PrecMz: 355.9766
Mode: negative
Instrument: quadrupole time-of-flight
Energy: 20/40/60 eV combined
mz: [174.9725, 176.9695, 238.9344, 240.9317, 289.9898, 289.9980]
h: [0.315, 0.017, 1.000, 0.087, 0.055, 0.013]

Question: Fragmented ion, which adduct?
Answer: [M-H]-
Question: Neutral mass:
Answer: 356.9841
Question: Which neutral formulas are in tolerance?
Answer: C11H13Cl2NO6S (-0.5 ppm), C7H12Cl2F2N3O5P (-5.9 ppm), C13F5N3O4 (+8.3 ppm); 116 CHNOPSFCl formulas within 10 ppm
Question: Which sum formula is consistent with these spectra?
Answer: C11H13Cl2NO6S
Question: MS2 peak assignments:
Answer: 289.9898 C10H9ClNO5S-; 238.9344 C7H5Cl2O3S-; 174.9725 C7H5Cl2O-
Question: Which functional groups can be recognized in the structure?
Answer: ester, alcohol, methoxy, sulfonamide, benzene ring, aryl chloride
Question: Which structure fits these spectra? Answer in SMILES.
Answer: COC(=O)C(CO)NS(=O)(=O)c1ccc(OC)c(Cl)c1Cl
Question: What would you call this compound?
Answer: methyl (2S)-2-(2,3-dichloro-4-methoxybenzenesulfonamido)-3-hydroxypropanoate
